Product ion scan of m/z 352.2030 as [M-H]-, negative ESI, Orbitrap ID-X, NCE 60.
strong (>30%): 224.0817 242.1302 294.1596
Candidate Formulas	C21H27N3O2 (-0.1 ppm), C11H25F2N9O2 (+1.0 ppm), C14H27N9S (-2.1 ppm), C16H30F3N3S (-2.8 ppm), C15H33Cl2N5 (-2.9 ppm); 14 CHNOPSFCl formulas within 5 ppm
Formula	C21H27N3O2
Smiles	c12cc(NC(=O)C3CCCCC3)ccc1nc(N1CCOCC1)cc2C
